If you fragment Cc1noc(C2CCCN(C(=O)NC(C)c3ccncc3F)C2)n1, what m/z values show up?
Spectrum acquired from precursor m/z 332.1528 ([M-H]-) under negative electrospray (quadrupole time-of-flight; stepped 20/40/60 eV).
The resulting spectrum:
m_z:137.0723, ab:100
m_z:162.0676, ab:48
m_z:96.0258, ab:41
m_z:332.1533, ab:16
m_z:145.0422, ab:14
m_z:312.1472, ab:13
m_z:182.0735, ab:13
m_z:122.0496, ab:11
m_z:96.0455, ab:7
m_z:120.0452, ab:7
m_z:166.0983, ab:6
m_z:194.0743, ab:4
CCS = 182.5
